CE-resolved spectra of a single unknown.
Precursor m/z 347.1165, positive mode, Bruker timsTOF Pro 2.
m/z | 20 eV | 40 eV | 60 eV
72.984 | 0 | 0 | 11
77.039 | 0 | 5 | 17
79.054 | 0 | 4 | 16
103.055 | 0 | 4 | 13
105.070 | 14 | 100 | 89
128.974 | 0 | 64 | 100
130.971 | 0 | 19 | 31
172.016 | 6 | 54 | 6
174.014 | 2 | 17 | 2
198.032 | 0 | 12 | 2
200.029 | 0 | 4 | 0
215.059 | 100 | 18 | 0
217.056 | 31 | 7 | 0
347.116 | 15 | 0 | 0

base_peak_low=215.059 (C9H12ClN2O2+); base_peak_high=128.974 (C5H2ClO2+)
adduct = [M+H]+
formula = C18H19ClN2O3
name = 1-[4-(5-chlorofuran-2-carbonyl)piperazin-1-yl]-2-(4-methylphenyl)ethan-1-one
smiles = Cc1ccc(CC(=O)N2CCN(C(=O)c3ccc(Cl)o3)CC2)cc1
